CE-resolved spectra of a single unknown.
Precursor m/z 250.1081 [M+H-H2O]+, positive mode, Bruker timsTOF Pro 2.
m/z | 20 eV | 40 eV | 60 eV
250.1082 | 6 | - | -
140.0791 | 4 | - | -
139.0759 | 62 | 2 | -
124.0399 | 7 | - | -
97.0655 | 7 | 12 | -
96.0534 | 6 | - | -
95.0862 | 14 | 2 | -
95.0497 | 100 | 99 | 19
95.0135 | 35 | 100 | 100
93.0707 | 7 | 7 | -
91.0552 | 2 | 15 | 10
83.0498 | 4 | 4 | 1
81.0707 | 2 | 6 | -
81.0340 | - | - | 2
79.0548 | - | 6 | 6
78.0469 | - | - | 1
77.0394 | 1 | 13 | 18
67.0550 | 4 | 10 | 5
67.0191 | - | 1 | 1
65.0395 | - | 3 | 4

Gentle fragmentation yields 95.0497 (C6H7O+) as the main ion, while stronger fragmentation makes 95.0135 (C5H3O2+) the main ion.
formula	C13H17NO5
smiles	O=C(NCC(C(=O)O)C1CCOCC1)c1ccoc1
